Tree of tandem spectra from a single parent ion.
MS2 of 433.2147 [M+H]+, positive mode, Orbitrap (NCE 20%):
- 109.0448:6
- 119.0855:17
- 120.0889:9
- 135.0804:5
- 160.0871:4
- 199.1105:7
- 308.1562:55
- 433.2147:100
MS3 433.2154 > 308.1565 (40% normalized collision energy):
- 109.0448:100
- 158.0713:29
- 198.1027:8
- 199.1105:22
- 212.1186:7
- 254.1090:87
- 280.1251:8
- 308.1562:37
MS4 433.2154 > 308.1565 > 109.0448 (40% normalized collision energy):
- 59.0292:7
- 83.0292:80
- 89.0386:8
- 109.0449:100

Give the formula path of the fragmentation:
C24H26FN6O+ -(C5H7N3O)-> C19H19FN3+ -(C12H13N3)-> C7H6F+
Q: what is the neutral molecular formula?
C24H25FN6O
State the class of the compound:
Organoheterocyclic compounds > Benzimidazoles
Compound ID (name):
Mizolastine
Suggested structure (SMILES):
CN(c1nccc(=O)[nH]1)C1CCN(c2nc3ccccc3n2Cc2ccc(F)cc2)CC1
